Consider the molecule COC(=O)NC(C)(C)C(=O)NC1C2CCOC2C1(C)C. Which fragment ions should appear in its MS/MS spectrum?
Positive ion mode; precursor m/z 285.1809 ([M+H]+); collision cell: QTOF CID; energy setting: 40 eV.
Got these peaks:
mz,intensity
116.0709,100
72.0806,31
125.0965,20
84.0443,17
73.0647,15
182.1547,6
107.0855,4
70.0649,4
83.0491,3
110.0968,3
95.0853,3
142.1230,3
91.0550,3
97.0650,3
